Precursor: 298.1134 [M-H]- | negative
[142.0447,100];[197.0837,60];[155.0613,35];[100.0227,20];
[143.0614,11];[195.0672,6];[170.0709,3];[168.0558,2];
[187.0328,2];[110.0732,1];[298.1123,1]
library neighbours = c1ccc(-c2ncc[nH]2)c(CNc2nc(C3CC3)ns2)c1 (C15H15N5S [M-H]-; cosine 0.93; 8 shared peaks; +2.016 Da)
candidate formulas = C9H16F3N5O3 (+0.5 ppm), C15H17N5S (+0.7 ppm), C12H18FN5OS (-3.1 ppm), C7H16ClF2N9 (+7.2 ppm); 30 CHNOPSFCl formulas within 10 ppm
formula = C15H17N5S
rdbe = 10
smiles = CC(C)c1nsc(NCc2ccccc2-c2ncc[nH]2)n1
name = N-{[2-(1H-imidazol-2-yl)phenyl]methyl}-3-(propan-2-yl)-1,2,4-thiadiazol-5-amine
instrument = Bruker timsTOF Pro 2
collision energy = 40 eV
ccs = 172.9
